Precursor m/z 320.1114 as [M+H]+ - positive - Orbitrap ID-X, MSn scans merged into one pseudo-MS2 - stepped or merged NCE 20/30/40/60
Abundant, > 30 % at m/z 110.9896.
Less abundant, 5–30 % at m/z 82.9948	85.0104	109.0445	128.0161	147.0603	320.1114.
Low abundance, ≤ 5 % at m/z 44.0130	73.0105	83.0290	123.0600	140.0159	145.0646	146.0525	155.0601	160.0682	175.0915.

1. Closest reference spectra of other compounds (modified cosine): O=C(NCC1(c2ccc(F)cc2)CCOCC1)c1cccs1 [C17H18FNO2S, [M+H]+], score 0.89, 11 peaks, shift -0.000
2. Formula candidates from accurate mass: C17H18FNO2S (-0.3 ppm), C8H20F2N5O2PS (-0.7 ppm), C14H16F3NO4 (+3.1 ppm), C12H13F4N5O (-4.7 ppm); 26 CHNOPSFCl formulas within 5 ppm
3. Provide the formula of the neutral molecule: C17H18FNO2S
4. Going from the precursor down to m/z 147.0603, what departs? C7H11NO2S
5. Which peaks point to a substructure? 109.0445 = fluorobenzyl
6. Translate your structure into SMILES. O=C(NCC1(c2ccc(F)cc2)CCOCC1)c1ccsc1
